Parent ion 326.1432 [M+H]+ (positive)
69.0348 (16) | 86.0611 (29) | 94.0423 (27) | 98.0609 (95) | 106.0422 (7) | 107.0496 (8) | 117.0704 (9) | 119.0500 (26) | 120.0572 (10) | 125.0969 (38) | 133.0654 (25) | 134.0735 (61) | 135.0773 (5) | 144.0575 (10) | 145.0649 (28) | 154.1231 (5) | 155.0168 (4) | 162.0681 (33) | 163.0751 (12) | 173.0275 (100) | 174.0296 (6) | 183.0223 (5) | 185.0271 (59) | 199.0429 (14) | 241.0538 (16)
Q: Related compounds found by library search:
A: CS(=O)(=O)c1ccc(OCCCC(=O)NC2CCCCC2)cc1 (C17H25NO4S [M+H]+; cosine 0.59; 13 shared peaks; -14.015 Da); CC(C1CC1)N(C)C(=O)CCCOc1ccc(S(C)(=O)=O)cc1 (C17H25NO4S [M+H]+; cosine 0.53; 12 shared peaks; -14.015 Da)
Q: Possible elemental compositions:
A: C17H19N5S (-0.6 ppm), C16H23NO4S (+3.5 ppm), C17H24FNS2 (+7.7 ppm); 37 CHNOPSFCl formulas within 10 ppm
Q: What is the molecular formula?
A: C16H23NO4S
Q: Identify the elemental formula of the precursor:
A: C16H24NO4S+
Q: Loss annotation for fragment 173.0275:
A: C9H15NO
Q: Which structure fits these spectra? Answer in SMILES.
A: CC1(C)CCN1C(=O)CCCOc1ccc(S(C)(=O)=O)cc1
Q: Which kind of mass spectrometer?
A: Bruker timsTOF Pro 2
Q: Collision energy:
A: 40 eV
